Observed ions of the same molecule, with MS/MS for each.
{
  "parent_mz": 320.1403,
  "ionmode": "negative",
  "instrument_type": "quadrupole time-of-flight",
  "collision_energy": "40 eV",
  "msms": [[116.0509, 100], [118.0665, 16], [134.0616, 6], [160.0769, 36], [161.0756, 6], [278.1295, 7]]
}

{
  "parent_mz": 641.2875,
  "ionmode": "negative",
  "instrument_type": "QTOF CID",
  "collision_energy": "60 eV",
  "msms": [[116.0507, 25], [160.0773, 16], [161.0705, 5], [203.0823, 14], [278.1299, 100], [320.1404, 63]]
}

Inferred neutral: 321.1476 from 320.1403 as [M-H]-; 321.1474 from 641.2875 as [2M-H]-
FORMULA: C19H19N3O2
FRAGMENTS: from the [M-H]- precursor, 278.1295 C17H16N3O-; 160.0769 C10H10NO-; 134.0616 C8H8NO-; 118.0665 C8H8N-; 116.0509 C8H6N-
SMILES: CC(=O)Nc1cccc(C(C)NC(=O)c2cc3ccccc3[nH]2)c1
